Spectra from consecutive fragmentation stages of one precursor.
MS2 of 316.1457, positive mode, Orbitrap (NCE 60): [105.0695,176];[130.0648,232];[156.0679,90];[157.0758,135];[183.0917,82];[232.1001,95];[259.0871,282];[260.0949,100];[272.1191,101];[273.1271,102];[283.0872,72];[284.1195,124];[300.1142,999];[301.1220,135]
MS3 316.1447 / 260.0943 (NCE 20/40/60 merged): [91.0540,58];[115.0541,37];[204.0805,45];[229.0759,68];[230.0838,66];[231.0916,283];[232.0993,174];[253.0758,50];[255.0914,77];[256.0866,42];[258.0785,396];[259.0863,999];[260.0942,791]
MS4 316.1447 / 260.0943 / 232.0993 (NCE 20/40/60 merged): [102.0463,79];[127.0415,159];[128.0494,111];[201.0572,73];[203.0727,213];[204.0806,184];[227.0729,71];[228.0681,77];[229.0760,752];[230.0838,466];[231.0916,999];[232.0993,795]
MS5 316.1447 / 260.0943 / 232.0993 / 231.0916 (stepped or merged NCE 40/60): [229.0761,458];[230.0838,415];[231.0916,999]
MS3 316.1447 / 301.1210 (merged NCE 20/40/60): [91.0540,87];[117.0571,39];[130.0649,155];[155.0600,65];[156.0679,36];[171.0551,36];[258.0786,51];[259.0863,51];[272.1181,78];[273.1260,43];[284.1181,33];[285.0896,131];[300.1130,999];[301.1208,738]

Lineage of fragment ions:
C20H18N3O+, minus CH3 gives C19H15N3O+
Precursor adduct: [M+H]+
Elemental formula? C20H17N3O
Can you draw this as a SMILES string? COc1ccccc1-c1ccnc2c(-c3ccccc3)c(C)nn12
Substance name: 7-(2-methoxyphenyl)-2-methyl-3-phenylpyrazolo[1,5-a]pyrimidine
